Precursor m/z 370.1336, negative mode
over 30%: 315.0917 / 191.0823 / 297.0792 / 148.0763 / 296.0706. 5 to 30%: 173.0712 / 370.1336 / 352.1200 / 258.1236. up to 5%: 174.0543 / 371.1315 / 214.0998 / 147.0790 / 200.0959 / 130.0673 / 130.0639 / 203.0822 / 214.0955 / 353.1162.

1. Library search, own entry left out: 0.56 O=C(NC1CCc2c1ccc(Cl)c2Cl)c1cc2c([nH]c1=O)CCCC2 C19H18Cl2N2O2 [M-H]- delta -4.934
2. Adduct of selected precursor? [M-H]-
3. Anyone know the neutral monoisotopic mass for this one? 371.1401
4. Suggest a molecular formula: C20H22ClN3O2
5. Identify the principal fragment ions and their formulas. 352.1200 C20H19ClN3O-, 315.0917 C17H16ClN2O2-, 297.0792 C17H14ClN2O-, 258.1236 C14H16N3O2-, 191.0823 C10H11N2O2-, 173.0712 C10H9N2O-, 148.0763 C9H10NO-
6. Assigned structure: O=C(c1cc2c([nH]c1=O)CCCC2)N1CCNCC1c1cccc(Cl)c1
7. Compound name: 3-[2-(3-chlorophenyl)piperazine-1-carbonyl]-1,2,5,6,7,8-hexahydroquinolin-2-one
8. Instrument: Bruker timsTOF Pro 2
9. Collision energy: 40 eV
10. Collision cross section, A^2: 194.3
